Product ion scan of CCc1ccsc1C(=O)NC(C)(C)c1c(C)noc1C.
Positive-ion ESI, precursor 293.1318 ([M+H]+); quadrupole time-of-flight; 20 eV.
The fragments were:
peak_mz = np.array([96.0814, 138.0920, 139.0216, 156.0481, 196.0797, 293.1322])
rel = np.array([7, 100, 19, 13, 3, 28])
